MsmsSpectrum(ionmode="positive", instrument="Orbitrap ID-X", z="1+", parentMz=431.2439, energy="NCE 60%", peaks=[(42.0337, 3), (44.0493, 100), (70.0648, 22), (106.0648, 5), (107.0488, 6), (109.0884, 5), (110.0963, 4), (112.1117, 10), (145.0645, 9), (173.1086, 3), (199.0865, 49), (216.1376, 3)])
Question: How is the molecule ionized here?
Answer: [M+H]+
Question: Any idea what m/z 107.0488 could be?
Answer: C7H7O+
Question: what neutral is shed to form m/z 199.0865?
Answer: C14H20N2O
Question: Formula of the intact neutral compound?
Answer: C26H30N4O2
Question: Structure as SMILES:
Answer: Cc1ccccc1-n1ncc(C(=O)NC2CC3(CCN(C)CC3)Oc3ccccc32)c1C
